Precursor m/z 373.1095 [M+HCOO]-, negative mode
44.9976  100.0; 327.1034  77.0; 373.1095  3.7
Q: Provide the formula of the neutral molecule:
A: C15H16N6OS
Q: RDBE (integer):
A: 11
Q: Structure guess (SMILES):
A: C(NC(=O)NCc1cccs1)c1cc(-c2cnccn2)nn1C
Q: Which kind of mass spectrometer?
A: Orbitrap ID-X
Q: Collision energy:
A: 15% (normalized)
